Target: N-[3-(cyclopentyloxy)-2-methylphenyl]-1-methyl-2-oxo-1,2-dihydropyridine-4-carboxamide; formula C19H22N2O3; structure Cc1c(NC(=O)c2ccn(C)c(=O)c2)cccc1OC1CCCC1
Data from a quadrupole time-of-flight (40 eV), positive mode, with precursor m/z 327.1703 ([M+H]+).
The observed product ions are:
MZ	height [%]
80.0494	13
108.0447	21
109.0522	12
125.0594	10
136.0398	49
190.0870	15
202.0500	16
231.1126	28
241.0982	21
257.0920	11
259.1085	100
CCS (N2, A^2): 185.7
